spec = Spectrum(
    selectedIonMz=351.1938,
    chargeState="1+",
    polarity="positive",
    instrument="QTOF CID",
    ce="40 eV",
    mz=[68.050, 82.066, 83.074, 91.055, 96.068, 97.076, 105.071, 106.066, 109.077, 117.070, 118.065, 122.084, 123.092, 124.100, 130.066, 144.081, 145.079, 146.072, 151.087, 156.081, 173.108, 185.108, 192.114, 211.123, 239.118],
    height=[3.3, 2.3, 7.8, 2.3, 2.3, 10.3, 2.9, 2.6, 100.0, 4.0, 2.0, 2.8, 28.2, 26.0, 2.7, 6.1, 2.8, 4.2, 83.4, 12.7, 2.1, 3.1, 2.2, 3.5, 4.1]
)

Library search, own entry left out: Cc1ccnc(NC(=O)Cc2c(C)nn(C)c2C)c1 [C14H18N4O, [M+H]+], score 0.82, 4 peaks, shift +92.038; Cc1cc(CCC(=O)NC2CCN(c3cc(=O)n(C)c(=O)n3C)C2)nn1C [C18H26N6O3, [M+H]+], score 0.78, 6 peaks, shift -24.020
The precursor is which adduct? [M+H]+
Which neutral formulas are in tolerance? C19H22N6O (+2.9 ppm), C15H28ClFN4O2 (-5.6 ppm), C16H32ClN2O2P (-7.1 ppm), C13H27FN6O2S (-10.0 ppm); 41 CHNOPSFCl formulas within 10 ppm
Molecular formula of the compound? C19H22N6O
Fragment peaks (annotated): 151.087 C8H11N2O+; 123.092 C7H11N2+; 109.077 C6H9N2+
Elucidated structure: Cc1nn(C)cc1CCC(=O)N1CC(n2cc(-c3ccccc3)nn2)C1
